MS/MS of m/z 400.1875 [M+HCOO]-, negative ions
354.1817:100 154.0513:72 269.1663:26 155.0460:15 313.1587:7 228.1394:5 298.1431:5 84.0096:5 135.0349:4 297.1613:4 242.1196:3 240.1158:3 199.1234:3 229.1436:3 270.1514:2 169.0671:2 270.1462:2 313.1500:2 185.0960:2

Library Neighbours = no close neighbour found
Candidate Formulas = C20H25N3O3 (-0.8 ppm), C10H26FN9O2S (-6.0 ppm), C17H35Cl2NS (+7.2 ppm), C20H25F4N (-8.5 ppm); 44 CHNOPSFCl formulas within 10 ppm
Formula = C20H25N3O3
Fragments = 354.1817 C20H24N3O3-, 297.1613 C18H21N2O2-, 242.1196 C15H16NO2-, 228.1394 C15H18NO-, 84.0096 C3H2NO2-
Neutral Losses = CH2O2 (formic acid from the adduct) to 354.1817
Smiles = C(=O)(CC=Cc1ccc(C(C)C)cc1)N1CC(O)CC1c1nc(C)no1
Name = 1-[(2R,4R)-4-hydroxy-2-(3-methyl-1,2,4-oxadiazol-5-yl)pyrrolidin-1-yl]-4-[4-(propan-2-yl)phenyl]but-3-en-1-one
Instrument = Bruker timsTOF Pro 2
Collision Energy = 20/40/60 eV combined
Ccs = 210.6
